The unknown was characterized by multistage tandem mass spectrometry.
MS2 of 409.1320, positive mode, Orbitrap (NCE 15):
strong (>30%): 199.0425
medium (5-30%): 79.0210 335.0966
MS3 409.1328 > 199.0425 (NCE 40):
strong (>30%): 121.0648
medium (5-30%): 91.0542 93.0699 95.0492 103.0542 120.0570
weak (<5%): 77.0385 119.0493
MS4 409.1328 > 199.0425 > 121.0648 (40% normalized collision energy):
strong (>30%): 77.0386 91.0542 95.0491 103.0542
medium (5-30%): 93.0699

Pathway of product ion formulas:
C20H25O7S+ -(C11H14O4)-> C9H11O3S+ -(CH2O2S)-> C8H9O+
What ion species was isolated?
[M+H]+
Molecular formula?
C20H24O7S
Predicted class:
Phenylpropanoic acids
What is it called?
Tesaglitazar
Tentative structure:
CCOC(Cc1ccc(OCCc2ccc(OS(C)(=O)=O)cc2)cc1)C(=O)O
